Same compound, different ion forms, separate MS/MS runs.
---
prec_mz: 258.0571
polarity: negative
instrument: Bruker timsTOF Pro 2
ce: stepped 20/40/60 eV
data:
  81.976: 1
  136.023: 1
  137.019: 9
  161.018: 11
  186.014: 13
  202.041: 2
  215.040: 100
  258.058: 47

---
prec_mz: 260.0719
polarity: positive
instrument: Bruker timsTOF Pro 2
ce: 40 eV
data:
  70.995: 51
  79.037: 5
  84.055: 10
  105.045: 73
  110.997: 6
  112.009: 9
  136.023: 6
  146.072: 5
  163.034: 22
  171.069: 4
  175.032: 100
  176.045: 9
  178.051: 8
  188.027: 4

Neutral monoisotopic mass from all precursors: 259.0644 from 258.0571 as [M-H]-, 259.0646 from 260.0719 as [M+H]+.
FORMULA	C10H9N7S
FRAGMENTS	from the [M+H]+ precursor, 188.027 C9H6N3S+; 175.032 C9H7N2S+; 163.034 C8H7N2S+; 112.009 C4H4N2S+
SMILES	c1ccc(-c2nc(CNc3nnn[nH]3)cs2)nc1
NAME	N-{[2-(pyridin-2-yl)-1,3-thiazol-4-yl]methyl}-1H-1,2,3,4-tetrazol-5-amine
